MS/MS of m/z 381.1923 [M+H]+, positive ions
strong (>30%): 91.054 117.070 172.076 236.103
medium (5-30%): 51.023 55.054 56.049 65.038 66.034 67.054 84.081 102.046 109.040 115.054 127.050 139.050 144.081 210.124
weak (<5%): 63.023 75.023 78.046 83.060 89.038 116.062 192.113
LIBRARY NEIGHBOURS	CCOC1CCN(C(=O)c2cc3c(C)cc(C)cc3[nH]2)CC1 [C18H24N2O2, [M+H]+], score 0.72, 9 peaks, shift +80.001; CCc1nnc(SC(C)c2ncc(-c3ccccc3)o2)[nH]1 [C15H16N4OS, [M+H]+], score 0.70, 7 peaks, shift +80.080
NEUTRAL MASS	380.1848
CANDIDATE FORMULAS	C12H26FN8O3P (+0.2 ppm), C21H24N4O3 (+0.5 ppm), C14H30ClN6O2P (-1.6 ppm), C18H30F2O4S (+4.6 ppm); 35 CHNOPSFCl formulas within 5 ppm
FORMULA	C21H24N4O3
PRECURSOR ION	C21H25N4O3+
FRAGMENTS	236.103 C11H14N3O3+, 210.124 C10H16N3O2+, 172.076 C11H10NO+, 115.054 C9H7+, 109.040 C5H5N2O+, 84.081 C5H10N+, 67.054 C5H7+, 65.038 C5H5+
SMILES	Cc1cc(C)c2cc(C(=O)N3CCC(n4ncc(C(=O)O)c4C)CC3)[nH]c2c1
INSTRUMENT	Orbitrap ID-X, MSn scans merged into one pseudo-MS2
COLLISION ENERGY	merged NCE 20/30/40/60
